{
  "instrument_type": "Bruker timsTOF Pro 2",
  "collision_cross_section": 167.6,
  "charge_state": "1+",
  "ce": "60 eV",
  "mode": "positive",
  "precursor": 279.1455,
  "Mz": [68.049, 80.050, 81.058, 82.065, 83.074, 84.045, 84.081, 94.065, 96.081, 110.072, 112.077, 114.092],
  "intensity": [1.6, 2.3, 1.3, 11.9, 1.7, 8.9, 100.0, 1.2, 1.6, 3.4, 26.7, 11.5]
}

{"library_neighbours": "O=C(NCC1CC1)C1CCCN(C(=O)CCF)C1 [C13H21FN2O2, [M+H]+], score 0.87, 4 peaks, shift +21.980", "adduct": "[M+H]+", "formula": "C13H18N4O3", "fragments": "114.092 C6H12NO+; 112.077 C6H10NO+; 110.072 C5H8N3+; 84.081 C5H10N+; 84.045 C4H6NO+; 82.065 C5H8N+", "diagnostic_ions": "84.081 = tetrahydropyridinium (piperidine type)", "groups": "carboxylic acid, amide, piperidine", "name": "1-[2-(4-cyclopropyl-1H-1,2,3-triazol-1-yl)acetyl]piperidine-2-carboxylic acid", "smiles": "O=C(O)C1CCCCN1C(=O)Cn1cc(C2CC2)nn1"}
